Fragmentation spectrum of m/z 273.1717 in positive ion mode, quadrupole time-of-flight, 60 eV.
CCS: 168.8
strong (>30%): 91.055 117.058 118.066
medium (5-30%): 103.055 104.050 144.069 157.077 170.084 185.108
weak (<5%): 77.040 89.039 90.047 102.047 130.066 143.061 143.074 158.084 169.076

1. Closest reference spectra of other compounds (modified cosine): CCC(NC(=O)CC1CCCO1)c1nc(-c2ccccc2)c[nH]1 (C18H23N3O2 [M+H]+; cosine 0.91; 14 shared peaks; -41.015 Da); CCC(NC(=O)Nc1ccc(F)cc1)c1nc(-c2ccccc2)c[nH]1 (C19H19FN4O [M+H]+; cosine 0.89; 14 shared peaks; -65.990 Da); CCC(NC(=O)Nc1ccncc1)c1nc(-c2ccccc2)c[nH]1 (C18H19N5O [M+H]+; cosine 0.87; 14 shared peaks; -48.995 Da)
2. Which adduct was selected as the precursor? [M+H]+
3. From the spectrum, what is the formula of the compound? C15H20N4O
4. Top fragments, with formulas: 185.108 C12H13N2+, 170.084 C11H10N2+, 169.076 C11H9N2+, 158.084 C10H10N2+, 157.077 C10H9N2+, 144.069 C9H8N2+
5. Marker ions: 77.040 = phenyl
6. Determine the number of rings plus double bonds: 8
7. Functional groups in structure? urea, benzene ring, imidazole
8. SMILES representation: N(CC)C(=O)NC(CC)c1nc(-c2ccccc2)c[nH]1
9. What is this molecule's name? 3-ethyl-1-[1-(4-phenyl-1H-imidazol-2-yl)propyl]urea
